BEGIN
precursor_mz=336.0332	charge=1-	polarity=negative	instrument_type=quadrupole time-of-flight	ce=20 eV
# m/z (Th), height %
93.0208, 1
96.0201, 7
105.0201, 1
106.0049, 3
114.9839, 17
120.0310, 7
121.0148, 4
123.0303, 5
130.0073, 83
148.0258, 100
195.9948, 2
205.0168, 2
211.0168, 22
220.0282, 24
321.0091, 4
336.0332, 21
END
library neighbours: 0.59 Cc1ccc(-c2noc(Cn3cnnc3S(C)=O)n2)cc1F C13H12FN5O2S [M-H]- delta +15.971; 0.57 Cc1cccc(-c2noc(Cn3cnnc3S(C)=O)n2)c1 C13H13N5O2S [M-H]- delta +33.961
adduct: [M-H]-
formula: C13H12ClN5O2S
neutral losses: CH3 (a methyl radical) to 321.0091
smiles: CS(=O)c1nncn1Cc1nc(Cc2cccc(Cl)c2)no1
